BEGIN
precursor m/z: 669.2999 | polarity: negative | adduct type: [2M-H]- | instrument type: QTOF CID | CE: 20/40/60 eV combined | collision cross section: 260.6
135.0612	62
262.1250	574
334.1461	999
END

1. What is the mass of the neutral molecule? 335.1533
2. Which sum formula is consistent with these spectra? C18H22FNO4
3. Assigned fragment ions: 334.1461 C18H21FNO4-; 262.1250 C15H17FNO2-; 135.0612 C9H8F-
4. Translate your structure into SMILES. O=C(O)CCN(C(=O)C1CC1c1cccc(F)c1)C1CCOCC1
